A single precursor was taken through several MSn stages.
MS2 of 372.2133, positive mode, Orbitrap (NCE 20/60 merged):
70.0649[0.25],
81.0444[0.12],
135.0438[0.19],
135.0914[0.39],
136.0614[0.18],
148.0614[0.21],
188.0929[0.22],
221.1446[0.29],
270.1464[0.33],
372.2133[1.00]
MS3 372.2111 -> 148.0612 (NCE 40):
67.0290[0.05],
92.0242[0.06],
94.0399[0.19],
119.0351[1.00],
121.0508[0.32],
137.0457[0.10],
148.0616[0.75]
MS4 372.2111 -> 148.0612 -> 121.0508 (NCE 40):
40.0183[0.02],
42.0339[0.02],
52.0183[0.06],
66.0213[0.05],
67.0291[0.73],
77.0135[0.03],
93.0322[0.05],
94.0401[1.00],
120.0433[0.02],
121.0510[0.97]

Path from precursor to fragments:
C18H26N7O2+ -(C12H20N2O2)-> C6H6N5+ -(CHN)-> C5H5N4+
{"adduct": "[M+H]+", "formula": "C18H25N7O2", "smiles": "C1CC(c2ccn[nH]2)CN(c2ncnc3c2ncn3CC(C)(CO)CO)C1"}
